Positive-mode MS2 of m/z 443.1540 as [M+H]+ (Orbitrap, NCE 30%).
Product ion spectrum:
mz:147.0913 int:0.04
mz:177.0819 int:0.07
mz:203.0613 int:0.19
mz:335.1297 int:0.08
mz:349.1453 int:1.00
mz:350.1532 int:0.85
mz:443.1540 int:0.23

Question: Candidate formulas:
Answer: C20H25F3N4S2 (-1.2 ppm), C22H23FN4O3S (-1.7 ppm), C16H22F4N4O6 (-1.9 ppm); 129 CHNOPSFCl formulas within 5 ppm
Question: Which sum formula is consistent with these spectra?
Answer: C22H23FN4O3S
Question: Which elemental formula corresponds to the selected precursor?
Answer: C22H24FN4O3S+
Question: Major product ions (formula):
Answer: 349.1453 C20H18FN4O+, 335.1297 C19H16FN4O+, 203.0613 C11H8FN2O+
Question: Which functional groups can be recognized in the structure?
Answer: amide, aniline nitrogen, sulfonamide, benzene ring, pyrazole, aryl fluoride
Question: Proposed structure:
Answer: CCS(=O)(=O)N1CCCc2cc(NC(=O)c3cc(-c4ccc(F)cc4)nn3C)ccc21
